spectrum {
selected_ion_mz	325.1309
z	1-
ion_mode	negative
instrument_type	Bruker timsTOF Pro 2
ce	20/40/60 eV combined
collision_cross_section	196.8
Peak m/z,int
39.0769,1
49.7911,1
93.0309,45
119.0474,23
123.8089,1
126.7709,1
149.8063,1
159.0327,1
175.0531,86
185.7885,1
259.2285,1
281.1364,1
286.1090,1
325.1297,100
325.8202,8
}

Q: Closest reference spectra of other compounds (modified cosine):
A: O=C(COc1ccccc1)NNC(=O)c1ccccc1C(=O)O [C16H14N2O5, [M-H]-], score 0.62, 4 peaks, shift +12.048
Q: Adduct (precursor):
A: [M-H]-
Q: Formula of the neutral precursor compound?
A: C17H18N4O3
Q: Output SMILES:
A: Cn1nccc1C1OCCC1NC(=O)Cc1noc2ccccc12
